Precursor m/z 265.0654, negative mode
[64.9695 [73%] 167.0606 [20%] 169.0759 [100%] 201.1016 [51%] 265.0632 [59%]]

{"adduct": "[M-H]-", "formula": "C12H14N2O3S", "smiles": "c1cc2c(S(=O)(=O)NCCOC)cccc2cn1", "instrument": "Orbitrap ID-X", "collision_energy": "NCE 30%"}
